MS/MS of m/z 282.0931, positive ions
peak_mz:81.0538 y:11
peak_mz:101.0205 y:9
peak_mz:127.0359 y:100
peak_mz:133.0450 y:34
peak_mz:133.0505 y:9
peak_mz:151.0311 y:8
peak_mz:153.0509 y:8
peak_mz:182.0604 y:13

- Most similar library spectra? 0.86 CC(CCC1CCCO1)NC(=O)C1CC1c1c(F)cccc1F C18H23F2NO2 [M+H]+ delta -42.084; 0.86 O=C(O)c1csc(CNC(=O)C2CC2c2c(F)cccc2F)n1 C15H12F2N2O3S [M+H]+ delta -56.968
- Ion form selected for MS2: [M+H-CH3OH]+
- So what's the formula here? C15H17F2NO4
- Give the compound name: 2-{1-[2-(2,6-difluorophenyl)cyclopropyl]-N-(2-methoxyethyl)formamido}acetic acid
- Putative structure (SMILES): COCCN(CC(=O)O)C(=O)C1CC1c1c(F)cccc1F
- Instrument: Bruker timsTOF Pro 2
- Energy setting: 60 eV
